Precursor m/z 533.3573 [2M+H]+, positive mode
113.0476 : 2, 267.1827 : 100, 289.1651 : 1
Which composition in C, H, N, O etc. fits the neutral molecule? C13H22N4O2. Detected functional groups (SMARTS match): amide. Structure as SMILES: CC1(NC(=O)c2ncn(C(C)(C)C)n2)CCCOC1. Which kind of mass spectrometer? Bruker timsTOF Pro 2. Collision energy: 20 eV. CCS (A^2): 236.4.
